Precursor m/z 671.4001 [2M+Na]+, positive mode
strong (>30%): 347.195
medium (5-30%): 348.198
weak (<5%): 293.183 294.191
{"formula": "C17H28N2O4", "smiles": "COC(C(=O)N1CCN(C(=O)C(OC)C2CC2)C(C)C1)C1CC1", "instrument": "Bruker timsTOF Pro 2", "collision_energy": "20/40/60 eV combined", "ccs": "258.2"}
